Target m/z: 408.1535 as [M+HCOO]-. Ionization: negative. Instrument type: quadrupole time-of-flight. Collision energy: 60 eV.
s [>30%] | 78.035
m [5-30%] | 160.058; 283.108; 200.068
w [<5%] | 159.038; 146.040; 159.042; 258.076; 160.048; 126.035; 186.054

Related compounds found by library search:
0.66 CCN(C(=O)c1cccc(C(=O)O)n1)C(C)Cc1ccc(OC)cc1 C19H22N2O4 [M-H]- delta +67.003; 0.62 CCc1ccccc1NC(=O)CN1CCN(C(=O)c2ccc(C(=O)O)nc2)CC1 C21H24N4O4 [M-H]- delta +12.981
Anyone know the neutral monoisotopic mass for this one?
363.1558
Candidate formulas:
C19H20F3N3O (-1.5 ppm), C14H26N3O6P (-1.7 ppm), C21H27Cl2N (+8.9 ppm); 67 CHNOPSFCl formulas within 10 ppm
Empirical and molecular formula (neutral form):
C19H20F3N3O
Give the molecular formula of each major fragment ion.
200.068 C10H9F3N-, 146.040 C9H5FN-, 78.035 C5H4N-
Molecular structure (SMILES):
O=C(NC1CCN(Cc2cccc(C(F)(F)F)c2)CC1)c1cccnc1
